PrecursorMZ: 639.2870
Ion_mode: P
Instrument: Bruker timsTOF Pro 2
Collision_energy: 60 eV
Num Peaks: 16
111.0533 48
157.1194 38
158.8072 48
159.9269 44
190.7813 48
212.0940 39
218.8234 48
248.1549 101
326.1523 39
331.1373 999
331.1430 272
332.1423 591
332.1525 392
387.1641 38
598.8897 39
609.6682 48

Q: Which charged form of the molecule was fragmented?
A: [2M+Na]+
Q: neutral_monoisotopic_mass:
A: 308.1485
Q: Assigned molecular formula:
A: C14H20N4O4
Q: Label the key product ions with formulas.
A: 331.1373 C14H20N4NaO4+
Q: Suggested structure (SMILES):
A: CC(=O)N1CC(C(=O)N2CCOC(C)C2c2nc(C)no2)C1
